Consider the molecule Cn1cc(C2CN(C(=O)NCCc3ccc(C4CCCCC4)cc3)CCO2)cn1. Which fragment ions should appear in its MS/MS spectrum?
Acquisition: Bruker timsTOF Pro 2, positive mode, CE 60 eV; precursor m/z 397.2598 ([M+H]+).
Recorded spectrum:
m/z 95.0609 50% <C5H7N2+> / 105.0703 26% <C8H9+> / 108.0625 14% / 109.0766 35% <C6H9N2+> / 122.0716 18% <C6H8N3+> / 123.0795 100% / 125.0715 39% <C6H9N2O+> / 168.1136 22% <C8H14N3O+>
CCS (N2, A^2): 194.8
